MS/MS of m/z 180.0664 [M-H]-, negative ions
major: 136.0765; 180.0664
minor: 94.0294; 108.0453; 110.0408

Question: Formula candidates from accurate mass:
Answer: C7H13F2NS (0.0 ppm), C9H11NO3 (-1.2 ppm), C4H12ClN5O (+3.5 ppm)
Question: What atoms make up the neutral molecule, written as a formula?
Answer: C9H11NO3
Question: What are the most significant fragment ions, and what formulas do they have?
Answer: 136.0765 C8H10NO-
Question: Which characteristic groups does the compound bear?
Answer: carboxylic acid, pyridine
Question: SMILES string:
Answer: C(=O)(O)c1ccc(C(C)C)[nH]c1=O
Question: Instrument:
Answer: Orbitrap ID-X
Question: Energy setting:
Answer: NCE 20
